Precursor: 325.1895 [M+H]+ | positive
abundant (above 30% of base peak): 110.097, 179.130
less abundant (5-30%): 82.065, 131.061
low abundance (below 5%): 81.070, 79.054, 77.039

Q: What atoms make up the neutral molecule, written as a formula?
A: C16H20N8
Q: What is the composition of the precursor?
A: C16H21N8+
Q: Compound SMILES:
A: c1ccc(-n2nnnc2CN2CCCCC2Cn2cncn2)cc1
Q: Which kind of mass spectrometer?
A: Bruker timsTOF Pro 2
Q: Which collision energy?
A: 40 eV
Q: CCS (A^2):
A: 177.1
